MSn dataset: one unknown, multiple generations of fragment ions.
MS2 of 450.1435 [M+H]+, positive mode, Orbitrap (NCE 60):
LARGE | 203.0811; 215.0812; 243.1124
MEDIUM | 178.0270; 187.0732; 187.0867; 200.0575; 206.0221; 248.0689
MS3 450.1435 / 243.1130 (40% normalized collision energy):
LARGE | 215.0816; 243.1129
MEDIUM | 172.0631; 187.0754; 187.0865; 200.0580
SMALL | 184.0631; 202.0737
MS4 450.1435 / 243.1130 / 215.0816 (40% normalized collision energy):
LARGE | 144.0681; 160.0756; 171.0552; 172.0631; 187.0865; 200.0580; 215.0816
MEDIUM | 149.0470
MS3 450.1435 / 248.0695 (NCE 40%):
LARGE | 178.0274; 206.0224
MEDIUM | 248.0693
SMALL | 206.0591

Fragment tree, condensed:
C22H20F4N3O3+, minus C8H5F4NO gives C14H15N2O2+, minus C2H4 gives C12H11N2O2+
C22H20F4N3O3+, minus C11H10N2O2 gives C11H10F4NO+
{"formula": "C22H19F4N3O3", "smiles": "O(C)c1ccc(-c2ccc(=O)n(CCCC(=O)Nc3ccc(F)c(C(F)(F)F)c3)n2)cc1"}
